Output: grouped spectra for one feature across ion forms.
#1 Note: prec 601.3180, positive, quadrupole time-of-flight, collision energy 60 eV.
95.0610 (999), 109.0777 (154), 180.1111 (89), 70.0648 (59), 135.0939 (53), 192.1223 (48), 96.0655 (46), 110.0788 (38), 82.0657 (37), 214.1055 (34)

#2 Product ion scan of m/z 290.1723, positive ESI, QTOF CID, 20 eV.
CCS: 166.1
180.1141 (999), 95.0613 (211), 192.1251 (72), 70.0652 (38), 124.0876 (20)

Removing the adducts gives 289.1644 from 601.3180 as [2M+Na]+, 289.1650 from 290.1723 as [M+H]+.
State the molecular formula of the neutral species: C13H19N7O. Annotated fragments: from the [M+H]+ precursor, 192.1251 C9H14N5+; 180.1141 C9H14N3O+; 95.0613 C5H7N2+; 70.0652 C4H8N+. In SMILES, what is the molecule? CCc1nc(C2CCCN2Cc2nnnn2C2CC2)no1. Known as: 1-cyclopropyl-5-{[2-(5-ethyl-1,2,4-oxadiazol-3-yl)pyrrolidin-1-yl]methyl}-1H-1,2,3,4-tetrazole.
